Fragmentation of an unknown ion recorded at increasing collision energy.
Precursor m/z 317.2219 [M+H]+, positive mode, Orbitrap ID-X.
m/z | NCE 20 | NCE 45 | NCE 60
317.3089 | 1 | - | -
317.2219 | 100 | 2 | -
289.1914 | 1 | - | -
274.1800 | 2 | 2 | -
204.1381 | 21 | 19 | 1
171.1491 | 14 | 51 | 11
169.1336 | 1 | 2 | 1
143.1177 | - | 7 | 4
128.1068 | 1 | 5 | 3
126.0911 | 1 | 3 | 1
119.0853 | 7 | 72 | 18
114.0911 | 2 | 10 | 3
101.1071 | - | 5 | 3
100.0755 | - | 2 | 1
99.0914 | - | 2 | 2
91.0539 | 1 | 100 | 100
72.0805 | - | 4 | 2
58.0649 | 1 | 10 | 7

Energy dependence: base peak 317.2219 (C19H29N2O2+) at low CE -> 91.0539 (C7H7+) at high CE.
{"fragments": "204.1381 C13H18NO+, 171.1491 C9H19N2O+, 119.0853 C9H11+, 91.0539 C7H7+", "formula": "C19H28N2O2", "smiles": "CCC(C(=O)N1CCCN(C2CCOC2)CC1)c1ccccc1", "name": "1-[4-(oxolan-3-yl)-1,4-diazepan-1-yl]-2-phenylbutan-1-one"}
